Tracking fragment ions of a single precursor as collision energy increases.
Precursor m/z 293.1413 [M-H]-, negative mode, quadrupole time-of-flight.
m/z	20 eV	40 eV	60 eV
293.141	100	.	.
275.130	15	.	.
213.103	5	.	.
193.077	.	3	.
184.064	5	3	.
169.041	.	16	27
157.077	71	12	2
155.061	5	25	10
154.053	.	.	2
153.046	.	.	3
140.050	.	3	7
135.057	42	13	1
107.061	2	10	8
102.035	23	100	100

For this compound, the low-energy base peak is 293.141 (C17H17N4O-) and the high-energy base peak is 102.035 (C7H4N-).
{"fragments": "275.130 C17H15N4-; 169.041 C10H5N2O-; 157.077 C10H9N2-; 155.061 C10H7N2-; 135.057 C7H7N2O-; 107.061 C6H7N2-; 102.035 C7H4N-", "formula": "C17H18N4O", "smiles": "CC(Cc1cnc[nH]1)C(=O)NC1(c2cccc(C#N)c2)CC1", "name": "N-[1-(3-cyanophenyl)cyclopropyl]-3-(1H-imidazol-5-yl)-2-methylpropanamide"}
